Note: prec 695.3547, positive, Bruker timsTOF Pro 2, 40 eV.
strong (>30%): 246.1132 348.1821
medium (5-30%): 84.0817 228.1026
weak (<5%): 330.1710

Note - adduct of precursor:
[2M+H]+
Proposed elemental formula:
C19H25NO5
Double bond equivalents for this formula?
8
SMILES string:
C(=O)(O)c1cccc(CC(=O)N2CCC(OCC3CCCO3)CC2)c1
